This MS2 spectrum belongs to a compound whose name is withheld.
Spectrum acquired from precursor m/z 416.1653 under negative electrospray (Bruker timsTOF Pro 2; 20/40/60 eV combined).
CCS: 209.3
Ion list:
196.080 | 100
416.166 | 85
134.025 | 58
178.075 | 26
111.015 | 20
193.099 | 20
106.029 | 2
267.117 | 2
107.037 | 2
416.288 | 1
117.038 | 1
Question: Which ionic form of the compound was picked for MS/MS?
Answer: [M-H]-
Question: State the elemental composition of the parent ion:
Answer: C21H26N3O4S-
Question: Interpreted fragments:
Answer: 196.080 C10H14NOS-, 193.099 C10H13N2O2-, 178.075 C9H10N2O2-, 134.025 C7H4NO2-, 111.015 C5H5NS-
Question: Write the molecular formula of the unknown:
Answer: C21H27N3O4S
Question: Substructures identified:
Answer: amide; methoxy; benzene ring; thiophene
Question: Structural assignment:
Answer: COc1ccc(NC(=O)CN(C)C(=O)c2sc(NC(=O)C(C)(C)C)cc2C)cc1
